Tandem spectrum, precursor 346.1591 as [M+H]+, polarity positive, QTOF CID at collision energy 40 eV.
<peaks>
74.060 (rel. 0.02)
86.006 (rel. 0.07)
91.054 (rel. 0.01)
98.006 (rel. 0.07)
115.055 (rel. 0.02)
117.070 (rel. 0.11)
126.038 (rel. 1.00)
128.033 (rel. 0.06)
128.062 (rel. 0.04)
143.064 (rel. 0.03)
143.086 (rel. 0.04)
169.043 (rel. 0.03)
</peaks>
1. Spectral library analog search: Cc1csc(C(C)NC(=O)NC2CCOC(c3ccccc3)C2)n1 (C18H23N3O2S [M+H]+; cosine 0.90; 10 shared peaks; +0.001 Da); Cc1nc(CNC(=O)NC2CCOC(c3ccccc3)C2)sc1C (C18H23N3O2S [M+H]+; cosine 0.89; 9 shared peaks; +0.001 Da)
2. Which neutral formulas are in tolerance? C11H23N9S2 (+0.1 ppm), C18H23N3O2S (+2.1 ppm), C11H20FN9OS (+6.6 ppm), C11H24FN3O8 (-8.5 ppm); 59 CHNOPSFCl formulas within 10 ppm
3. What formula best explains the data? C18H23N3O2S
4. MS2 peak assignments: 128.062 C10H8+; 126.038 C6H8NS+; 117.070 C9H9+; 98.006 C4H4NS+; 86.006 C3H4NS+
5. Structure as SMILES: C(=O)(NC1CCOC(c2ccccc2)C1)NC(CC)c1nccs1
6. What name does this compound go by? 1-(2-phenyloxan-4-yl)-3-[1-(1,3-thiazol-2-yl)propyl]urea
